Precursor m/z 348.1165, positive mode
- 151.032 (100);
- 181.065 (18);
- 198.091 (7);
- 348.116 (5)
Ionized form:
[M+H]+
Identify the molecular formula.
C20H17N3OS
Label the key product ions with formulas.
198.091 C13H12NO+; 181.065 C13H9O+; 151.032 C7H7N2S+
Substructures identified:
amide, benzene ring, pyridine
Proposed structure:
c1cc(-c2ccccc2)ccc1C(=O)NC(=S)Nc1cc(C)ccn1
MS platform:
Orbitrap ID-X
Collision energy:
NCE 20
